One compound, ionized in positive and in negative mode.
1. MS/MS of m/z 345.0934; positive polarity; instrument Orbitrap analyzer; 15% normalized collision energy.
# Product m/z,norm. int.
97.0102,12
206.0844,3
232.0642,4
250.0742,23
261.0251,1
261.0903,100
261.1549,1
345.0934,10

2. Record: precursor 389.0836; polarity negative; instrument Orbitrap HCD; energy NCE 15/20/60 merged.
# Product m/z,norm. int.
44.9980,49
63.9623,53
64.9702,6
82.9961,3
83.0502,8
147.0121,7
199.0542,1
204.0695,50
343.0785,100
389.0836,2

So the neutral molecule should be 344.0861 from 345.0934 as [M+H]+; 344.0854 from 389.0836 as [M+HCOO]-.
Question: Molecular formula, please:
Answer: C14H20N2O4S2
Question: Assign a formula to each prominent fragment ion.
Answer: from the [M+HCOO]- precursor, 343.0785 C14H19N2O4S2-, 204.0695 C8H14NO3S-, 147.0121 C5H7O3S-, 83.0502 C5H7O-, 63.9623 O2S-
Question: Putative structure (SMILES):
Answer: O=C(NCc1cccs1)N1CCOC2(CCS(=O)(=O)CC2)C1
